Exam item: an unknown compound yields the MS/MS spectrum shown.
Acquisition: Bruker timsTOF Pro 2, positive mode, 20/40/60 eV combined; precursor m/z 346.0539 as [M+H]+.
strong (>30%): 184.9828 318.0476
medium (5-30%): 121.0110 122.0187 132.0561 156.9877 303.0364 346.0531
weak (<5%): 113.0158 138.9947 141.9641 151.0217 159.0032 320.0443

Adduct [M+H]+ -> M = 346.0539 - 1.0073 = 345.0466 Da
105 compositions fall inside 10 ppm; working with C15H12ClN5OS (+4.4 ppm; RDBE 12).
Fragment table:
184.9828 C8H6ClOS+, loss of C7H7N5
156.9877 C7H6ClS+, loss of C8H7N5O
151.0217 C8H7OS+, loss of C7H6ClN5
122.0187 C7H6S+, loss of C8H7ClN5O
121.0110 C7H5S+, loss of C8H8ClN5O
Substructures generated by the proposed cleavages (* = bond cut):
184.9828 *C(=O)c1cc(SC)ccc1Cl
156.9877 *c1cc(SC)ccc1Cl
151.0217 *C(=O)c1cc(SC)ccc1*
122.0187 *c1ccc(SC)cc1*
All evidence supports C15H12ClN5OS with the connectivity N(C(=O)c1cc(SC)ccc1Cl)c1ccc(-c2nnn[nH]2)cc1.
